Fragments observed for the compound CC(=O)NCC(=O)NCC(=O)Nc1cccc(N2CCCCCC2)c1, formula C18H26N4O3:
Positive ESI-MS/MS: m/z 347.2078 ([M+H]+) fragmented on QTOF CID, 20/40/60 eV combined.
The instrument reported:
BIG PEAKS, >30%: m/z 191.155,347.209
MID-SIZE PEAKS, 5-30%: m/z 100.040,121.077,174.128,248.177
SMALL PEAKS, <5%: m/z 109.077,157.062,189.139,203.155,305.197
